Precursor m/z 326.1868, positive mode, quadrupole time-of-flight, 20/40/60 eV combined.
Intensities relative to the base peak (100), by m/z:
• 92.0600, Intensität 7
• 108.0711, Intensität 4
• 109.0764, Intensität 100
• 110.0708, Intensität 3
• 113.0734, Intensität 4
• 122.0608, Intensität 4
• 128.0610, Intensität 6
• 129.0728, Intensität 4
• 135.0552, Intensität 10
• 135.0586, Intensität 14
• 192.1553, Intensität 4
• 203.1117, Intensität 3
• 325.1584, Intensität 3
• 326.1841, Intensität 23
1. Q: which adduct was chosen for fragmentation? [M+H]+
2. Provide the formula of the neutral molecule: C19H23N3O2
3. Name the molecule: 3-(2-methylpyridin-4-yl)-1-[(2-phenyloxan-3-yl)methyl]urea
4. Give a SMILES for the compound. Cc1cc(NC(=O)NCC2CCCOC2c2ccccc2)ccn1
